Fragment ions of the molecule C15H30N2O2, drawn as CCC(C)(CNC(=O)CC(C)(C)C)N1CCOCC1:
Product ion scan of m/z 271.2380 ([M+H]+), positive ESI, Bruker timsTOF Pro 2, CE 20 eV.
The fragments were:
86.0967	18	C5H12N+
88.0760	10	C4H10NO+
184.1704	100	C11H22NO+
271.2383	72	C15H31N2O2+
CCS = 165.8
